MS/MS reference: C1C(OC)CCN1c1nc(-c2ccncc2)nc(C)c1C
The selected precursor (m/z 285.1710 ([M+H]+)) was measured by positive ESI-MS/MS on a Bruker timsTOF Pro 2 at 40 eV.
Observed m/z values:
140.108	7
143.061	6	C9H7N2+
184.087	14	C11H10N3+
185.095	21
186.102	15	C11H12N3+
213.114	48	C12H13N4+
214.121	45
225.114	76	C13H13N4+
242.116	12	C13H14N4O+
253.145	46	C15H17N4+
257.140	46	C14H17N4O+
285.172	100	C16H21N4O+
